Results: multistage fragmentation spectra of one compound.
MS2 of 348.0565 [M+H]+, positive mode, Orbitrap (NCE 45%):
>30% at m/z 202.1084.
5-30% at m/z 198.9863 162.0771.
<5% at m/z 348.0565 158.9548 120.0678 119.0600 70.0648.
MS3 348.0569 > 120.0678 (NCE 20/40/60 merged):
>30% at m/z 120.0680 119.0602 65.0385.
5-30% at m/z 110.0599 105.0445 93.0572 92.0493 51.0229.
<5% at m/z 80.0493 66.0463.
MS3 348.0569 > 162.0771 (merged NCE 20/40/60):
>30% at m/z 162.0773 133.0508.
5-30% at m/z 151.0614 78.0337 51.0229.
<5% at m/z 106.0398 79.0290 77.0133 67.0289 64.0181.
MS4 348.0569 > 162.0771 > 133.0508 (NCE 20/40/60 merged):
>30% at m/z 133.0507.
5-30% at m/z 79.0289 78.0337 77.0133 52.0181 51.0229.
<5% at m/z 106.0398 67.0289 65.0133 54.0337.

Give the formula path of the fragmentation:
C13H15BrN7+ -(C6H7BrN5)-> C7H8N2+
C13H15BrN7+ -(C6H7BrN2)-> C7H8N5+ -(CH3N)-> C6H5N4+
FORMULA	C13H14BrN7
SMILES	n1(C)ncc2c(N3CC(Cn4cc(Br)cn4)C3)ncnc21
